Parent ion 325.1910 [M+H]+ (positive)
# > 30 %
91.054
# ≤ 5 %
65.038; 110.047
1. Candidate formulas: C20H24N2O2 (-0.2 ppm), C12H28N4O4S (+1.8 ppm), C14H30Cl2N4 (-3.2 ppm), C17H25FN2O3 (-3.7 ppm), C13H21FN8O (+4.6 ppm); 13 CHNOPSFCl formulas within 5 ppm
2. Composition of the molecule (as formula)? C20H24N2O2
3. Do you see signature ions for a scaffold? 91.054 = benzyl/tropylium
4. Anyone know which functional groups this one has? amide; benzene ring; pyridine
5. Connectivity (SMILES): O=C(CCC1CCCC1)Nc1ncccc1OCc1ccccc1
6. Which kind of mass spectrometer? Orbitrap ID-X
7. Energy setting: 60% (normalized)
